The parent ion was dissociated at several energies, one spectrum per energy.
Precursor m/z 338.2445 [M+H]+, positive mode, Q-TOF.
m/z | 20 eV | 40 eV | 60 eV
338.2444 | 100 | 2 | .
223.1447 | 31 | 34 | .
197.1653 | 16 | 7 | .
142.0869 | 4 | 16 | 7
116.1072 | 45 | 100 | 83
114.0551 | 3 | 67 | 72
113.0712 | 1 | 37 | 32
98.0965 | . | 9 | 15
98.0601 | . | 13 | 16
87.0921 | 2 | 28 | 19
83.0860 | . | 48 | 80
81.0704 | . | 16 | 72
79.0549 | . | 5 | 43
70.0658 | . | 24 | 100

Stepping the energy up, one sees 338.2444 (C18H32N3O3+) lose its lead to 70.0658 (C4H8N+).
Which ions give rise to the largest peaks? 223.1447 C12H19N2O2+; 197.1653 C11H21N2O+; 142.0869 C7H12NO2+; 116.1072 C6H14NO+; 114.0551 C5H8NO2+; 113.0712 C5H9N2O+; 98.0965 C6H12N+; 98.0601 C5H8NO+. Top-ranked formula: C18H31N3O3. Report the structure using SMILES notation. O=C(C1CCCCC1)N1CCC(NC(=O)N2CCCC2CCO)C1.
